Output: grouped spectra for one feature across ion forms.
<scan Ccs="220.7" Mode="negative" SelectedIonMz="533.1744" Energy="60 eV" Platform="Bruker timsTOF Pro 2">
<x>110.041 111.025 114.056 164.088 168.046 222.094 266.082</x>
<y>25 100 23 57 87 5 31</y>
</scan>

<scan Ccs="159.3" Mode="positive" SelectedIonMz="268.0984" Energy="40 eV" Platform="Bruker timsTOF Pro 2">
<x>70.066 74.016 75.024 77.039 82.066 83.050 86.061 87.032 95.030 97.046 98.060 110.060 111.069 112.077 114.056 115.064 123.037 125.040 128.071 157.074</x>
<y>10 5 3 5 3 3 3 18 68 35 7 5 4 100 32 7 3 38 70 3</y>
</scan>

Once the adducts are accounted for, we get 267.0908 from 533.1744 as [2M-H]-; 267.0911 from 268.0984 as [M+H]+.
FORMULA	C13H14FNO4
FRAGMENTS	from the [2M-H]- precursor, 222.094 C12H13FNO2-, 168.046 C8H7FNO2-, 164.088 C10H11FN-, 114.056 C5H8NO2-, 111.025 C6H4FO-
NAME	1-[2-(3-fluorophenoxy)acetyl]pyrrolidine-3-carboxylic acid
SMILES	O=C(O)C1CCN(C(=O)COc2cccc(F)c2)C1
